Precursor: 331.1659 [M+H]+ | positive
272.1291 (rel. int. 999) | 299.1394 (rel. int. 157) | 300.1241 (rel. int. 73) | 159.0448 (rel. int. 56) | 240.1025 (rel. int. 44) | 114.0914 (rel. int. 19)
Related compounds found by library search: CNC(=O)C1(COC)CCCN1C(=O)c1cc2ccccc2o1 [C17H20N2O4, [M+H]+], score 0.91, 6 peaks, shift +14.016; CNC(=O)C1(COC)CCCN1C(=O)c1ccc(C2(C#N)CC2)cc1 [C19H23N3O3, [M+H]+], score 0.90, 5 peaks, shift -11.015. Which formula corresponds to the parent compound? C18H22N2O4. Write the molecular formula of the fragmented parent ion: C18H23N2O4+. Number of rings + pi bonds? 9. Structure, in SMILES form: O(C)CC1(C(=O)NC)CCCN1C(=O)c1cc2cccc(C)c2o1. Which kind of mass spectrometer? Bruker timsTOF Pro 2. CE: 20 eV. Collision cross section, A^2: 178.7.
